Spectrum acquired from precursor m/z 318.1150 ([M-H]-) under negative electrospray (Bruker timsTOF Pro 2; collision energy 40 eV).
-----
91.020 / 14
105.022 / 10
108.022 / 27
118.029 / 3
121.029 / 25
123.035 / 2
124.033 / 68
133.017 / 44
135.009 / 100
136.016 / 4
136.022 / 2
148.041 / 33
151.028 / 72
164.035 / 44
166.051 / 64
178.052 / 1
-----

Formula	C17H18FNO4
Name	N-[2-(3-fluoro-4-methoxyphenyl)ethyl]-2-hydroxy-4-methoxybenzamide
Smiles	COc1ccc(C(=O)NCCc2ccc(OC)c(F)c2)c(O)c1
